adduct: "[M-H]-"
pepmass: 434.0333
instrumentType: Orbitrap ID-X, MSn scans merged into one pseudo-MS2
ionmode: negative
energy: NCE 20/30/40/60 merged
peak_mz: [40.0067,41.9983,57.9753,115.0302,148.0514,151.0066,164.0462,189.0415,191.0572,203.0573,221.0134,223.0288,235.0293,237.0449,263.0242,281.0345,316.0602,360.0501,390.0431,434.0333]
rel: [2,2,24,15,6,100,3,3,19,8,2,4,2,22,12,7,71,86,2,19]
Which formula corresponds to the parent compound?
C17H14ClN5O5S
Which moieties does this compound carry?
carboxylic acid, amide, thioether, benzene ring, pyrimidine, aryl chloride
Output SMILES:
O=C(O)CCc1nc2c(=O)[nH]c(SCC(=O)Nc3cccc(Cl)c3)nc2[nH]c1=O
